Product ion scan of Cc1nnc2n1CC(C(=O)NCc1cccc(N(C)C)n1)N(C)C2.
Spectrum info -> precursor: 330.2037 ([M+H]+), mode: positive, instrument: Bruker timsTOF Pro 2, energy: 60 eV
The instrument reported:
m/z (Th)	67.0418	77.0387	80.0493	82.0654	83.0604	84.0556	92.0492	94.0653	96.0560	97.0637	106.0655	110.0717	120.0681	125.0826	134.0727	135.0922	136.0997	149.0827	150.1026	151.0982
abundance	0.102	0.114	0.136	0.201	0.181	0.269	0.124	1.000	0.245	0.149	0.831	0.680	0.229	0.159	0.131	0.681	0.241	0.150	0.222	0.637
Ion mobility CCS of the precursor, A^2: 166.5
